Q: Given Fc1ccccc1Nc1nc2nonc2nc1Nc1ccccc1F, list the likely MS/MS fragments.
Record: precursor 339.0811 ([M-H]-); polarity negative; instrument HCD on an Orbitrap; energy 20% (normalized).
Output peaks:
41.9984:47 135.0365:99 158.0359:736 247.0605:45 274.0721:40 289.0761:172 299.0675:415[C16H7N6O-] 319.0736:499[C16H8FN6O-] 339.0795:999[C16H9F2N6O-]
